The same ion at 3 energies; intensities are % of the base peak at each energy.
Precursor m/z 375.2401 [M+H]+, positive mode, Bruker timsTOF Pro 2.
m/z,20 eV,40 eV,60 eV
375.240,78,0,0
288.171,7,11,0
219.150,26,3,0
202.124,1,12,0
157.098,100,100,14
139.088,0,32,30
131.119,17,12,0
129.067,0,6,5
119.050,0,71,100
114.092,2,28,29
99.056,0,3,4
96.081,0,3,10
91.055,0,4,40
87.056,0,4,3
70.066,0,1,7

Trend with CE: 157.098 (C7H13N2O2+) dominant early, 119.050 (C8H7O+) dominant late.
FRAGMENTS: 288.171 C16H22N3O2+, 219.150 C13H19N2O+, 202.124 C13H16NO+, 157.098 C7H13N2O2+, 139.088 C7H11N2O+, 131.119 C6H15N2O+, 119.050 C8H7O+, 114.092 C6H12NO+
FORMULA: C20H30N4O3
SMILES: Cc1ccc(C(=O)N2CCC(NC(=O)NCCN3CCC(O)C3)CC2)cc1
